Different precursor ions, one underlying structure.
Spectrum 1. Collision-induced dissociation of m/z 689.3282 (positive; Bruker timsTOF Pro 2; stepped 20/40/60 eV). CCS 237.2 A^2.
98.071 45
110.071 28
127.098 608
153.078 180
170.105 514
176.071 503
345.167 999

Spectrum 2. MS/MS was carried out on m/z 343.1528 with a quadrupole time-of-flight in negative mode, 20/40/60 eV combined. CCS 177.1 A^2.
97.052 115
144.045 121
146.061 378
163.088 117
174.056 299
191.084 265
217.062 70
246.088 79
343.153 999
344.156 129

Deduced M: 344.1605 from 689.3282 as [2M+H]+; 344.1601 from 343.1528 as [M-H]-.
Formula: C16H20N6O3. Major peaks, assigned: from the [2M+H]+ precursor, 345.167 C16H21N6O3+; 176.071 C10H10NO2+; 170.105 C6H12N5O+; 153.078 C6H9N4O+; 127.098 C5H11N4+. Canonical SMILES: CCn1cnnc1CNC(=O)NC(C)c1ccc2c(c1)NC(=O)CO2.
